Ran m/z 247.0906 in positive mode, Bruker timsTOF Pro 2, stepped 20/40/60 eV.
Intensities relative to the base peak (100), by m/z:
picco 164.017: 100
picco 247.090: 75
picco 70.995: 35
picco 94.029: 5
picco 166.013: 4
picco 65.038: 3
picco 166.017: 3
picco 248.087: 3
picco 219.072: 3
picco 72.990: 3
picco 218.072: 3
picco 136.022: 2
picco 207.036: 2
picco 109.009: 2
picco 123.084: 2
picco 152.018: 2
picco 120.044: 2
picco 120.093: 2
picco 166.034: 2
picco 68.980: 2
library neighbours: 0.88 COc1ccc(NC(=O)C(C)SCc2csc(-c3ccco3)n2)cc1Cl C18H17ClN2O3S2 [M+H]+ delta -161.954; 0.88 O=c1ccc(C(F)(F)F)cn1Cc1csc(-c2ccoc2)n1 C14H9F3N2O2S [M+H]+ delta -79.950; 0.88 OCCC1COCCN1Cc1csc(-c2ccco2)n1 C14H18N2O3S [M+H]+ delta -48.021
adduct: [M+H-H2O]+
formula: C13H16N2O2S
precursor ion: C13H15N2OS+
fragments: 164.017 C8H6NOS+; 65.038 C5H5+
groups: alcohol; tertiary amine; piperidine; furan; thiazole
name: 1-{[2-(furan-2-yl)-1,3-thiazol-4-yl]methyl}piperidin-3-ol
smiles: C1C(O)CCCN1Cc1csc(-c2ccco2)n1
